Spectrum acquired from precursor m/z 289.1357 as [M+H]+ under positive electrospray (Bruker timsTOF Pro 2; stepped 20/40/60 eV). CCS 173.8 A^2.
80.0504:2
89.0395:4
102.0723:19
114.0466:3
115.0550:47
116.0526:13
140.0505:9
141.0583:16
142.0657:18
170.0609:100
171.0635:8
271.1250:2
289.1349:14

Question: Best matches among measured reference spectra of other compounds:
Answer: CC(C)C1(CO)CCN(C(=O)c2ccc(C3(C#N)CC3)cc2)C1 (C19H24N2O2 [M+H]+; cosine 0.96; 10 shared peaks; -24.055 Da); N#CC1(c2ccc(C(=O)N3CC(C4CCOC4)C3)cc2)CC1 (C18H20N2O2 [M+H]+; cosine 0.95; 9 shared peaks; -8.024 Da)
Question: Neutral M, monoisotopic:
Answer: 288.1274
Question: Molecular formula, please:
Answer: C16H17FN2O2
Question: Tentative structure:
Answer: C1C(F)CN(C(=O)c2ccc(C3(C#N)CC3)cc2)C1CO
Question: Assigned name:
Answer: 1-{4-[(2S,4S)-4-fluoro-2-(hydroxymethyl)pyrrolidine-1-carbonyl]phenyl}cyclopropane-1-carbonitrile
